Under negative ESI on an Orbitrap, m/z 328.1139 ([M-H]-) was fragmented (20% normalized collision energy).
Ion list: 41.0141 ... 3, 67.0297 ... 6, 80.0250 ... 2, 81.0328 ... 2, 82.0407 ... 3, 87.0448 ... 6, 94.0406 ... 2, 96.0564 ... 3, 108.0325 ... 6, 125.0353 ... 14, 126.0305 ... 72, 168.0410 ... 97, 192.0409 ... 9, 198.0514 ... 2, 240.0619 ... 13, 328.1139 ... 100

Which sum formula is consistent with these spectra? C13H19N3O7. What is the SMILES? CC(C)C(=O)OCC1OC(n2ccc(NO)nc2=O)C(O)C1O.
